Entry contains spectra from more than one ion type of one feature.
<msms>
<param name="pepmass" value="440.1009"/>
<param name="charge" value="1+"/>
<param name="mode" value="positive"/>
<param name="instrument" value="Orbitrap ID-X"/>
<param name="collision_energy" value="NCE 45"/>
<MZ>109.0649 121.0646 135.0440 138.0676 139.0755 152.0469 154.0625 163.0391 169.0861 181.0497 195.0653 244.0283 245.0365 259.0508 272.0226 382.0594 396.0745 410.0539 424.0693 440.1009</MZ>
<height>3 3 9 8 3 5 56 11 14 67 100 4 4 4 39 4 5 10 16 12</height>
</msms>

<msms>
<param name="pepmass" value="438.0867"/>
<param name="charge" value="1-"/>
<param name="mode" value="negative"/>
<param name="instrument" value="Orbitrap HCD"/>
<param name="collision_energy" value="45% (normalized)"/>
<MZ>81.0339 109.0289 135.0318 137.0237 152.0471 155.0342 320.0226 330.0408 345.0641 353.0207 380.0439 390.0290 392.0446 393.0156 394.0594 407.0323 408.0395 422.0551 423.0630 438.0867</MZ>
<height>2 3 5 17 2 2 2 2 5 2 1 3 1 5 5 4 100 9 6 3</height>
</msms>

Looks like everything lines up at 439.0936 from 440.1009 as [M+H]+; 439.0940 from 438.0867 as [M-H]- neutral.
FORMULA: C22H18ClN3O5
FRAGMENTS: from the [M+H]+ precursor, 424.0693 C21H15ClN3O5+; 272.0226 C13H7ClN3O2+; 195.0653 C10H11O4+; 181.0497 C9H9O4+; 169.0861 C9H13O3+
SMILES: COc1cc(C(=O)Nc2ccc(Cl)c(-c3nc4ncccc4o3)c2)cc(OC)c1OC
